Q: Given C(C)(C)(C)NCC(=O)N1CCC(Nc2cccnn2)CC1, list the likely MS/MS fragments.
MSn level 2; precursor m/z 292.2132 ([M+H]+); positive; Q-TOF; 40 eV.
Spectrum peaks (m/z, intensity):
Faint [below 5%] | 98.0720, 108.0563 [C5H6N3+], 123.0912 [C7H11N2+]
Moderate [5-30%] | 82.0649 [C5H8N+], 136.0514, 148.0867 [C8H10N3+], 162.1034 [C9H12N3+], 236.1507 [C11H18N5O+]
Intense [above 30% of base peak] | 84.0809 [C5H10N+], 96.0560 [C4H6N3+], 179.1296 [C9H15N4+]
Ion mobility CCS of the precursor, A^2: 165.2
